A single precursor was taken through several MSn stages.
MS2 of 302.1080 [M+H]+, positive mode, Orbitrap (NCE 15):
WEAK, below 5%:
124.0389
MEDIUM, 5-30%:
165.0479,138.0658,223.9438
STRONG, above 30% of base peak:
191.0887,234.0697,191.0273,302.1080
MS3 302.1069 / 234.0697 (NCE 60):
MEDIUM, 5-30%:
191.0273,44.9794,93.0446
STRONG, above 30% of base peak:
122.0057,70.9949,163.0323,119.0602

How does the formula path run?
C14H16N5OS+, minus C3H4N2 gives C11H12N3OS+
FORMULA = C14H15N5OS
SMILES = Cc1nc(-n2cccc2)sc1C(=O)NCCn1cccn1
